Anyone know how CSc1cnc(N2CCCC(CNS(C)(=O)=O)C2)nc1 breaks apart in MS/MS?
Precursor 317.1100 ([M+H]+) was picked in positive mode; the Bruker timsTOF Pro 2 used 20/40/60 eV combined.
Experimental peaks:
96.0813 3
127.0267 3
139.0210 4
142.0436 4
153.0360 8
154.0435 15
165.0358 4
166.0436 3
168.0595 32
179.0528 2
180.0593 8
194.0751 6
206.0750 7
208.0907 9
220.0908 3
222.1061 5
317.1107 100
